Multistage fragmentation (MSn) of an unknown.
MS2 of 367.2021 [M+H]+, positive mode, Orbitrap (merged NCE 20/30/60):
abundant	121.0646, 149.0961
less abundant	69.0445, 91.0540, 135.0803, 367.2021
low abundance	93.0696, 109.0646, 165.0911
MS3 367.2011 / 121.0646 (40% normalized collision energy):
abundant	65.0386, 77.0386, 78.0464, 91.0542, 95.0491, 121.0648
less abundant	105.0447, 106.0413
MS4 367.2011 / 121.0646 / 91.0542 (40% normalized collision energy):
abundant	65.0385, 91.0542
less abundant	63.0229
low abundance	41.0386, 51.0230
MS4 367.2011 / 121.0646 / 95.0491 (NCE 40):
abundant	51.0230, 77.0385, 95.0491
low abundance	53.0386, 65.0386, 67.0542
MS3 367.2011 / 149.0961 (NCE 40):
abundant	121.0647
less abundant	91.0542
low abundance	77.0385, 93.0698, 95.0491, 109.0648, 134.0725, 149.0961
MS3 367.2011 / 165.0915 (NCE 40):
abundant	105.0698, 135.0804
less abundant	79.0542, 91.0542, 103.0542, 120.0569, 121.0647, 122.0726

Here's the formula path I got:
C22H27N2O3+, minus C14H18N2O2 gives C8H9O+, minus CH2O gives C7H7+
C22H27N2O3+, minus C14H18N2O2 gives C8H9O+, minus C2H2 gives C6H7O+
C22H27N2O3+, minus C12H14N2O2 gives C10H13O+
C22H27N2O3+, minus C12H14N2O gives C10H13O2+
formula: C22H26N2O3
class: Benzene and substituted derivatives / Benzylethers
smiles: COc1ccc(CCCOC(Cn2ccnc2)c2ccc(OC)cc2)cc1
